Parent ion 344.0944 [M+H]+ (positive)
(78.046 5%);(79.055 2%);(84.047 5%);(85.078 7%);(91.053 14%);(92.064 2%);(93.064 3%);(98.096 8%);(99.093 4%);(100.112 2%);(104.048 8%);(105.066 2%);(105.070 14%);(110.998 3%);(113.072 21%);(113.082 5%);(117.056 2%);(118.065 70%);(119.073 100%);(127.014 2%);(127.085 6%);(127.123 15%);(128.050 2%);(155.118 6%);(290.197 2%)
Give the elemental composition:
C15H19Cl2N3O2
Annotated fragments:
127.123 C7H15N2+, 119.073 C8H9N+, 113.072 C5H9N2O+
List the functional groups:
amide; lactam; tertiary amine; benzene ring; aryl chloride
Q: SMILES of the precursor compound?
CCCN(CC(=O)Nc1cc(Cl)ccc1Cl)C1CCNC1=O
MS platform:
Bruker timsTOF Pro 2
Collision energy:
60 eV
Collision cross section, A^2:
255.4
